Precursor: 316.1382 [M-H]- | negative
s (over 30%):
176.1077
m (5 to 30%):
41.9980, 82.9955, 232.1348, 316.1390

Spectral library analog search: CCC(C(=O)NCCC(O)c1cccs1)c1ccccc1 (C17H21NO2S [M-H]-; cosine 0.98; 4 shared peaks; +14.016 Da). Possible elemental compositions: C9H25FN5O2PS (+1.3 ppm), C12H22F3NO5 (+1.5 ppm), C18H23NO2S (+1.7 ppm), C15H24FNO3S (-1.9 ppm), C15H22ClF2N3 (-4.9 ppm); 15 CHNOPSFCl formulas within 5 ppm. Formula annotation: C18H23NO2S. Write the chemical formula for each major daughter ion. 232.1348 C14H18NO2-; 176.1077 C11H14NO-; 41.9980 CNO-. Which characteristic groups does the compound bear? amide; alcohol; benzene ring; thiophene. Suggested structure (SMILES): CC(C)(C)c1ccc(C(=O)NCCC(O)c2cccs2)cc1. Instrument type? Orbitrap ID-X. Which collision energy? stepped or merged NCE 20/30/60.
